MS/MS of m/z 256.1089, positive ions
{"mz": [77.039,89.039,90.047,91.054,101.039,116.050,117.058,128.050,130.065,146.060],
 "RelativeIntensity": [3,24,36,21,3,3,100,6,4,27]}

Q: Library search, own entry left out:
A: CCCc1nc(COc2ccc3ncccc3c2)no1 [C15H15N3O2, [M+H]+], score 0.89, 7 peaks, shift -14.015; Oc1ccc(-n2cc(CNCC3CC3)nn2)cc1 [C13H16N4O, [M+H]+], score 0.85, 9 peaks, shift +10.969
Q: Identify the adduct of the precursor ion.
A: [M+H]+
Q: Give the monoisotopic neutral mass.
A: 255.1008
Q: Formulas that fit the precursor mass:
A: C14H13N3O2 (+3.3 ppm), C6H18ClN7S (-6.5 ppm), C9H14ClN7 (+6.7 ppm), C9H19FNO4P (-7.6 ppm); 17 CHNOPSFCl formulas within 10 ppm
Q: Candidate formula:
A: C14H13N3O2
Q: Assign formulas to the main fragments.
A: 146.060 C9H8NO+; 128.050 C9H6N+; 117.058 C8H7N+
Q: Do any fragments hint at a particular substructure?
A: 77.039 = phenyl
Q: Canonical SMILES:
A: CCc1nnc(COc2cnc3ccccc3c2)o1
Q: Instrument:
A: Bruker timsTOF Pro 2
Q: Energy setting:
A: 60 eV
Q: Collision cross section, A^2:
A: 160.8
